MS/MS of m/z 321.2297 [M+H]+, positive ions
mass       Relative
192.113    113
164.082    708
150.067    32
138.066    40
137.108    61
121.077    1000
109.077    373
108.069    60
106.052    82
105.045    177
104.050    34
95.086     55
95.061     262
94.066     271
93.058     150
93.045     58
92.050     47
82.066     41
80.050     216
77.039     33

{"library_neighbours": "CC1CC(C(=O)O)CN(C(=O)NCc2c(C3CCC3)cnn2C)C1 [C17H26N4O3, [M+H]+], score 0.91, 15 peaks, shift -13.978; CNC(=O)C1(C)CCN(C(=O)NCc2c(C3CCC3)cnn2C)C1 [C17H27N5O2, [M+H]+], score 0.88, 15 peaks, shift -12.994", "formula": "C17H28N4O2", "name": "N-[(4-cyclobutyl-1-methyl-1H-pyrazol-5-yl)methyl]-3-(hydroxymethyl)-3,4-dimethylpyrrolidine-1-carboxamide", "smiles": "N1(C(=O)NCc2c(C3CCC3)cnn2C)CC(C)C(C)(CO)C1", "instrument": "Bruker timsTOF Pro 2", "collision_energy": "60 eV", "ccs": "182.0"}
